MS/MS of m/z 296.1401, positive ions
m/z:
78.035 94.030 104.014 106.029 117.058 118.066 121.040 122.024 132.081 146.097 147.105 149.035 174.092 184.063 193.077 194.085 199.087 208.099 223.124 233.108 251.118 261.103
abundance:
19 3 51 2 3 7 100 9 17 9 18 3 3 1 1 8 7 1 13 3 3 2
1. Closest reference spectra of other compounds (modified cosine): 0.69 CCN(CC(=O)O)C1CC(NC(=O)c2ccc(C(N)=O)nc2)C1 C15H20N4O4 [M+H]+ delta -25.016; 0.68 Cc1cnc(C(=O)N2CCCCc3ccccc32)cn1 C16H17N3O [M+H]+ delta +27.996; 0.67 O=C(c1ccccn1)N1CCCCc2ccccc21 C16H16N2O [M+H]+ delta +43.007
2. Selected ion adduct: [M+H]+
3. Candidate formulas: C14H18FN3O3 (-1.3 ppm), C17H17N3O2 (+2.5 ppm), C16H22ClNO2 (-3.7 ppm), C12H15F2N7 (-9.7 ppm); 23 CHNOPSFCl formulas within 10 ppm
4. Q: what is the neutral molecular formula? C17H17N3O2
5. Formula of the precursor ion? C17H18N3O2+
6. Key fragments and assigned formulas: 223.124 C15H15N2+, 194.085 C13H10N2+, 147.105 C10H13N+, 146.097 C10H12N+, 132.081 C9H10N+, 121.040 C6H5N2O+, 104.014 C6H2NO+, 78.035 C5H4N+
7. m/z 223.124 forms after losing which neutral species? C2H3NO2
8. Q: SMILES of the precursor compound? c1ccc(C(N)=O)nc1C(=O)N1CCc2cccc(CC)c21
9. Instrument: Bruker timsTOF Pro 2
10. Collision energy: 40 eV
11. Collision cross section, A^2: 171.4
